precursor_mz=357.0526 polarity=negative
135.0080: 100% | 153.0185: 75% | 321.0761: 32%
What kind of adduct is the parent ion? [M+Cl]-
Formula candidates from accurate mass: C9H12F2N6O5 (-1.6 ppm), C10H13F3N6OS (+2.6 ppm), C19H14O5 (-2.9 ppm), C8H16ClN8O2P (+3.0 ppm), C9H15ClF4N4O2 (+3.8 ppm); 41 CHNOPSFCl formulas within 5 ppm
Give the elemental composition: C19H14O5
Which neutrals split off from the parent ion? ClH (hydrogen chloride) to 321.0761
Structure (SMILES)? c1ccc2ccc(C(=O)COC(=O)c3ccc(O)cc3O)cc2c1
Name: 2-(2-naphthyl)-2-oxoethyl 2,4-dihydroxybenzoate
Instrument: Orbitrap ID-X
Which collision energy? NCE 20%
